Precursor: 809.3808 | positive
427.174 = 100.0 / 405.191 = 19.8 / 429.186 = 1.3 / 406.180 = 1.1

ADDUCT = [2M+H]+
NEUTRAL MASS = 404.1848
FORMULA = C23H24N4O3
PRECURSOR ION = C46H49N8O6+
FRAGMENTS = 405.191 C23H25N4O3+
INSTRUMENT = Bruker timsTOF Pro 2
COLLISION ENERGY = 20 eV
CCS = 271.6
